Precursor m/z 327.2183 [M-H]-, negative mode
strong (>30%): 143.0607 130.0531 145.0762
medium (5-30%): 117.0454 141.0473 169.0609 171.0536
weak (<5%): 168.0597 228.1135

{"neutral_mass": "328.2263", "formula": "C19H28N4O", "name": "3-(1H-1,3-benzodiazol-2-yl)-N-{[1-(propan-2-yl)piperidin-3-yl]methyl}propanamide", "smiles": "CC(C)N1CCCC(CNC(=O)CCc2nc3ccccc3[nH]2)C1", "instrument": "Bruker timsTOF Pro 2", "collision_energy": "60 eV", "ccs": "191.7"}
